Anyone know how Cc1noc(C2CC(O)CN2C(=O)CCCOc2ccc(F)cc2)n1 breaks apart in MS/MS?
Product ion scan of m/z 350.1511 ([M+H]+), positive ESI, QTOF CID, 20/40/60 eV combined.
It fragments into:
(69.0336 38) = C4H5O+ / (83.0246 49) / (86.0604 530) = C4H8NO+ / (125.0402 128) = C7H6FO+ / (125.0716 55) / (136.0760 48) = C8H10NO+ / (154.0872 189) / (163.0558 43) = C10H8FO+ / (170.0931 485) / (181.0666 365) = C10H10FO2+ / (238.1196 999) / (350.1520 262) = C17H21FN3O4+.
Ion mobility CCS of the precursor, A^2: 182.0
